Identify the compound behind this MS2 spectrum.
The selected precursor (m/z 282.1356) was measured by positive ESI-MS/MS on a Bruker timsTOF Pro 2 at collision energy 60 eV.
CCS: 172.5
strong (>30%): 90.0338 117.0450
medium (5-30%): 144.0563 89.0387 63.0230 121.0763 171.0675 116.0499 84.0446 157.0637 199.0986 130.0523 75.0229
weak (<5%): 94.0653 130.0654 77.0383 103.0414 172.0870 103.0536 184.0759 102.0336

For [M+H]+ the neutral molecule weighs 282.1356 - 1.0073 = 281.1283.
At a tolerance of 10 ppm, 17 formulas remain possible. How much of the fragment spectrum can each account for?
C12H16FN5O2 -1.7 ppm, 97%
C15H15N5O +2.4 ppm, 100%
C13H20N3O2P -3.5 ppm, 99%
C14H20ClN3O -4.1 ppm, 88%
C12H19N5OS -9.6 ppm, 94%
Consensus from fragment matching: C15H15N5O (+2.4 ppm error, RDBE 11).
Taking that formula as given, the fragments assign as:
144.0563 C8H6N3+, loss of C7H10N2O
121.0763 C7H9N2+, loss of C8H7N3O
117.0450 C7H5N2+, loss of C8H11N3O
90.0338 C6H4N+, loss of C9H12N4O
63.0230 C5H3+, loss of C10H13N5O
Candidate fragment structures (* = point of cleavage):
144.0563 *c1ccc(-n2cncn2)cc1
121.0763 *c1cc(C)nc(CC)n1
Everything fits 2-ethyl-4-methyl-6-[4-(1H-1,2,4-triazol-1-yl)phenoxy]pyrimidine, C15H15N5O, SMILES CCc1nc(C)cc(Oc2ccc(-n3cncn3)cc2)n1.
